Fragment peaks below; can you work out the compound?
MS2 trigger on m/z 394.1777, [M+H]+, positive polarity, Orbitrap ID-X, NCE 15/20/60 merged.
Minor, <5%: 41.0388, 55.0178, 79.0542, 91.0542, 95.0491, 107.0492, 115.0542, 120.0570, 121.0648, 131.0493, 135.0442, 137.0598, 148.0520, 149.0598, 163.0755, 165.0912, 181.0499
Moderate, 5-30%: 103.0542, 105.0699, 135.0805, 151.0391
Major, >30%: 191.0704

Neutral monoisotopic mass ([M+H]+): 394.1777 - 1.0073 = 393.1704 Da
Mass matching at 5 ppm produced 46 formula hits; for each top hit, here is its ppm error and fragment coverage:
C20H28NO5P -0.2 ppm, 100%
C21H28ClNO4 -0.7 ppm, 100%
C19H24FN3O5 +1.1 ppm, 100%
C15H23N9O2S +2.2 ppm, 100%
C22H23N3O4 +4.0 ppm, 100%
Parsimony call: C22H23N3O4 (+4.0 ppm, RDBE 13) beats C20H28NO5P, which covers the fragments equally but needs more heteroatom kinds.
Proposed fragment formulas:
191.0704 C11H11O3+, loss of C11H13N3O
151.0391 C8H7O3+, loss of C14H17N3O
135.0805 C9H11O+, loss of C13H13N3O3
135.0442 C8H7O2+, loss of C14H17N3O2; methylenedioxybenzyl or methoxybenzoyl
105.0699 C8H9+, loss of C14H15N3O4
103.0542 C8H7+, loss of C14H17N3O4
91.0542 C7H7+, loss of C15H17N3O4; benzyl/tropylium
The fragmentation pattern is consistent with C=CCOc1cc(OC)ccc1C(=O)NC(C)c1nc(Cc2ccccc2)no1, formula C22H23N3O4.
